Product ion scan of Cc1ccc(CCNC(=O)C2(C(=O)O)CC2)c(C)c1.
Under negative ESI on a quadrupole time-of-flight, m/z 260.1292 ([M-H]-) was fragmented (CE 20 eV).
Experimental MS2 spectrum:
major (above 30% of base peak): 84.046 [C4H6NO-]; 119.087 [C9H11-]; 216.139 [C14H18NO-]; 260.130 [C15H18NO3-]
CCS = 171.6
